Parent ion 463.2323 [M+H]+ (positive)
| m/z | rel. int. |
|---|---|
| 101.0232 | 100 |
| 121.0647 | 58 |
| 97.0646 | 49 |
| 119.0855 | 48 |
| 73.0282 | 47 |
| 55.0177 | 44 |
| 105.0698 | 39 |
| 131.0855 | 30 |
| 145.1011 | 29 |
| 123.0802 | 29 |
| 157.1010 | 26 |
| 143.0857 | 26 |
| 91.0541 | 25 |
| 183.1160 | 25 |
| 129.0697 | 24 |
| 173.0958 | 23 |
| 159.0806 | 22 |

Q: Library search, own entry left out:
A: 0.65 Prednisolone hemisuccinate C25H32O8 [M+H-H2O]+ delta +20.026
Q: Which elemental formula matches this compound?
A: C25H34O8
Q: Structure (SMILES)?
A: CC12CCC(=O)C=C1CCC1C2C(O)CC2(C)C1CCC2(O)C(=O)COC(=O)CCC(=O)O
Q: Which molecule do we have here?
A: hydrocortisone hemisuccinate
Q: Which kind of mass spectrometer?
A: Orbitrap ID-X
Q: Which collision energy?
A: NCE 60
